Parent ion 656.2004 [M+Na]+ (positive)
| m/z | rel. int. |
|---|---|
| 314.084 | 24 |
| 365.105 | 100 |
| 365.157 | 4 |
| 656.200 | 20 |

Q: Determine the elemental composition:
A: C23H39NO19
Q: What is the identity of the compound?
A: 3'-Sialyllactose
Q: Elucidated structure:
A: CC(=O)NC1C(O)CC(OC2C(O)C(CO)OC(OC(C(O)CO)C(O)C(O)C=O)C2O)(C(=O)O)OC1C(O)C(O)CO
Q: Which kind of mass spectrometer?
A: Orbitrap ID-X
Q: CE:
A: merged NCE 20/30/60
